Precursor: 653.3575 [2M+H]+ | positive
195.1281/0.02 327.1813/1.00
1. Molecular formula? C18H22N4O2
2. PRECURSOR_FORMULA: C36H45N8O4+
3. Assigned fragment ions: 327.1813 C18H23N4O2+
4. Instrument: Bruker timsTOF Pro 2
5. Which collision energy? 20 eV
6. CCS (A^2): 232.9
